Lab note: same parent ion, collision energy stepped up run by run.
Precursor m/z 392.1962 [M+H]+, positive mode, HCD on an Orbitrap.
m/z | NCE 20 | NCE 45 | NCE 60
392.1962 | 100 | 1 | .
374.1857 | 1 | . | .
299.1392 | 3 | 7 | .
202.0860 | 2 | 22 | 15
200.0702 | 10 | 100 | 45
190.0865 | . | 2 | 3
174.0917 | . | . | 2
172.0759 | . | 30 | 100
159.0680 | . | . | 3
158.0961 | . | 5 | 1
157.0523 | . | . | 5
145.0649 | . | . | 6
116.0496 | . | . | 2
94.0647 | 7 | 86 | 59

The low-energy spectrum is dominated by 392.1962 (C23H26N3O3+), the high-energy spectrum by 172.0759 (C11H10NO+).
fragments: 202.0860 C12H12NO2+; 200.0702 C12H10NO2+; 172.0759 C11H10NO+; 94.0647 C6H8N+
formula: C23H25N3O3
smiles: C1CN(C(=O)c2cc3ccc(OC)cc3nc2C)CCC1(O)Cc1ccncc1
